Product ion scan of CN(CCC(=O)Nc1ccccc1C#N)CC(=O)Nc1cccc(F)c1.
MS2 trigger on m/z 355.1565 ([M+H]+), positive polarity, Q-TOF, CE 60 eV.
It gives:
95.0293 4
96.0371 5
97.0452 7
117.0451 8
124.0562 100
131.0606 4
143.0606 5
145.0403 20
CCS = 185.7
